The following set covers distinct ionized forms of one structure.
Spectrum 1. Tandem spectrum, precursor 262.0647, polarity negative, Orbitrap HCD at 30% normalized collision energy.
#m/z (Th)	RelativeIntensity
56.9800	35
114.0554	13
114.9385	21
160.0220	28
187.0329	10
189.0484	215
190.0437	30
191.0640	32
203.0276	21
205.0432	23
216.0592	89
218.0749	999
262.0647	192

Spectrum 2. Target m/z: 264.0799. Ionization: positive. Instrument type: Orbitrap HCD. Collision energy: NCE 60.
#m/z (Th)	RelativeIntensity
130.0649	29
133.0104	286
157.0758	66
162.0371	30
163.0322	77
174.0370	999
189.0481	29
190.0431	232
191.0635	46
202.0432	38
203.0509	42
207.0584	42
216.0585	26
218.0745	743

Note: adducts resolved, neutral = 263.0720 from 262.0647 as [M-H]-, 263.0726 from 264.0799 as [M+H]+.
What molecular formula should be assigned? C12H13N3O2S
Annotate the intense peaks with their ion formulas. from the [M-H]- precursor, 218.0749 C11H12N3S-, 216.0592 C11H10N3S-, 191.0640 C10H11N2S-, 190.0437 C9H8N3S-, 189.0484 C10H9N2S-
Assigned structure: O=C(O)CNc1ncnc2sc3c(c12)CCCC3
